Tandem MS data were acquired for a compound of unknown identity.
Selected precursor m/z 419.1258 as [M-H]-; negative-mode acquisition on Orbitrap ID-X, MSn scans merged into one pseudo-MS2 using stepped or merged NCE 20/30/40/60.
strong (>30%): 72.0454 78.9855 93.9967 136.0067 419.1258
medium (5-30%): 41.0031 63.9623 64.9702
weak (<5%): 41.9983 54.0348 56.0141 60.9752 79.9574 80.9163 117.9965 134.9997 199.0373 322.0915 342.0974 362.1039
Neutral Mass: 420.1331
Precursor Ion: C18H22F3N2O4S-
Formula: C18H23F3N2O4S
Rdbe: 7
Smiles: CNC(=O)CS(=O)(=O)C1CCN(C(=O)CCc2ccc(C(F)(F)F)cc2)CC1
